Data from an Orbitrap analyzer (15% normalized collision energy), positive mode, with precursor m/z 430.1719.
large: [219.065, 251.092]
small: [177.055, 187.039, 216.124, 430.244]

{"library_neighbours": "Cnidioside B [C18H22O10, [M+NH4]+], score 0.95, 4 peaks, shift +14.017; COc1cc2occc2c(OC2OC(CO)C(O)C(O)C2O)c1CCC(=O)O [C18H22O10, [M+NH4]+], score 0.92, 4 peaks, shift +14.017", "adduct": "[M+NH4]+", "neutral_mass": "412.1369", "formula": "C19H24O10", "fragments": "251.092 C13H15O5+; 219.065 C12H11O4+; 177.055 C10H9O3+", "class": "Carbohydrates and carbohydrate conjugates", "smiles": "OC1C(Oc2c(CCC(=O)OC)cc3ccoc3c2OC)OC(CO)C(O)C1O", "name": "Cnidioside B methyl ester"}
